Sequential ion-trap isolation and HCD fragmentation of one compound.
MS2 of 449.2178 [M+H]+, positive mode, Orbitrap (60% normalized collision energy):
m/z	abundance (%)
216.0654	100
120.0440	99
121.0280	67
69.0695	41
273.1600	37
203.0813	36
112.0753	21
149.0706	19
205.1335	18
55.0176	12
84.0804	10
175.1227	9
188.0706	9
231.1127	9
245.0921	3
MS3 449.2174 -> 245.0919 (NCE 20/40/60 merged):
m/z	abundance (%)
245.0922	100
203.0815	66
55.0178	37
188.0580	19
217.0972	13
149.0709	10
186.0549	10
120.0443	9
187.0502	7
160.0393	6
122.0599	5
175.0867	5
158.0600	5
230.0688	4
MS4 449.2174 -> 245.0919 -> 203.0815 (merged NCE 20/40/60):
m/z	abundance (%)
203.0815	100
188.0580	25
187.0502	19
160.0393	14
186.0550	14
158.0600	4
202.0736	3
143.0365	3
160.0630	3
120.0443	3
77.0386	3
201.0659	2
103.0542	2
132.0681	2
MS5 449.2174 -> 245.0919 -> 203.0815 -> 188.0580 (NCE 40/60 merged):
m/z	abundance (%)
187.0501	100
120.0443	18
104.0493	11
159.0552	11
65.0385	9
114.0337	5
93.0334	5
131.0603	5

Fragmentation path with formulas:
C25H29N4O4+ -(C12H16N2O)-> C13H13N2O3+ -(C2H2O)-> C11H11N2O2+ -(CH3)-> C10H8N2O2+
{"formula": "C25H28N4O4", "smiles": "COc1ccccc1-c1noc(CCCC(=O)Nc2ccc(C(=O)N3CCCCC3)cc2)n1", "name": "4-[3-(2-methoxyphenyl)-1,2,4-oxadiazol-5-yl]-N-[4-(piperidin-1-ylcarbonyl)phenyl]butanamide"}
